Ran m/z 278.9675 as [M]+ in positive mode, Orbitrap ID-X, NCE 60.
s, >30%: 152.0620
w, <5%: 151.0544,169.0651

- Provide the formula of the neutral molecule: C12H8I+
- Proposed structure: c1ccc2c(c1)-c1ccccc1[I+]2
- Which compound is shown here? Diphenyleneiodonium
